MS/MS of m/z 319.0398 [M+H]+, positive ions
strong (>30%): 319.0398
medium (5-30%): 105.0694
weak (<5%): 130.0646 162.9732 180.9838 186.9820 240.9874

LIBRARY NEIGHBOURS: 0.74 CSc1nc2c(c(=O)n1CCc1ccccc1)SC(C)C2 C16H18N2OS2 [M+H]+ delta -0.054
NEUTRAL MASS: 318.0327
FORMULA: C16H12Cl2N2O
FRAGMENTS: 105.0694 C8H9+
SMILES: Clc1ccc(-c2nnc(CCc3ccccc3)o2)c(Cl)c1
INSTRUMENT: Orbitrap ID-X
COLLISION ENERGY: 20% (normalized)
